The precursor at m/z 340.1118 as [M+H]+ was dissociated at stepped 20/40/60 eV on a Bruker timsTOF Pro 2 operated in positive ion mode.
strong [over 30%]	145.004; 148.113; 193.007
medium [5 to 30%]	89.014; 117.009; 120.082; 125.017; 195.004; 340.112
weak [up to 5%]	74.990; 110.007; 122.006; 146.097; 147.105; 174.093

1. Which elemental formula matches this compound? C18H17N3O2S
2. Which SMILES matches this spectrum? CSc1[nH]c(=O)c(C(=O)N2CCCc3cc(C)ccc32)cc1C#N
